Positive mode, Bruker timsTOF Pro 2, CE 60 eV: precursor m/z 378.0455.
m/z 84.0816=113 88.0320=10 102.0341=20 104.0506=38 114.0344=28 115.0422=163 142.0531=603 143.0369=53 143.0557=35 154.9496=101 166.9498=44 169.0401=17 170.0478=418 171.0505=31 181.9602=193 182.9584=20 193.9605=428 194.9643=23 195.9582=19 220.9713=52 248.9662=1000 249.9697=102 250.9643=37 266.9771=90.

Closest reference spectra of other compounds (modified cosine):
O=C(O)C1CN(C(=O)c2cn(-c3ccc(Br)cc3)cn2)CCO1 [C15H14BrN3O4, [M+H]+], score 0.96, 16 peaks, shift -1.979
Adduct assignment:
[M+H]+
Top-ranked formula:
C16H16BrN3O3
Elucidated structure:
O=C(O)C1CCCCN1C(=O)c1cn(-c2ccc(Br)cc2)cn1
